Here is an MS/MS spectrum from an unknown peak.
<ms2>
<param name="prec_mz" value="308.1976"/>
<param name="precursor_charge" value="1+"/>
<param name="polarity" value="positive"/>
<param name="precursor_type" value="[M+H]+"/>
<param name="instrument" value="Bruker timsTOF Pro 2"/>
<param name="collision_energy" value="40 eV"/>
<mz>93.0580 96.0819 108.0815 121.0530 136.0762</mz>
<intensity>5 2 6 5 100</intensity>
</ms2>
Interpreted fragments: 136.0762 C8H10NO+; 121.0530 C7H7NO+; 108.0815 C7H10N+; 93.0580 C6H7N+
Any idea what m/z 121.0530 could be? C7H7NO+
Elemental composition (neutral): C16H25N3O3
Can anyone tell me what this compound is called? 2-[1-(2-ethyl-1-methyl-1H-pyrrole-3-carbonyl)-3-hydroxypiperidin-3-yl]-N-methylacetamide
Structure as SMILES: CCc1c(C(=O)N2CCCC(O)(CC(=O)NC)C2)ccn1C
